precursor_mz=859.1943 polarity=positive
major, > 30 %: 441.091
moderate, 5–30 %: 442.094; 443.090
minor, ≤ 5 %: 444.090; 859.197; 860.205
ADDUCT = [2M+Na]+
FORMULA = C20H22N2O4S2
INSTRUMENT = Bruker timsTOF Pro 2
COLLISION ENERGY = 20/40/60 eV combined
CCS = 275.9
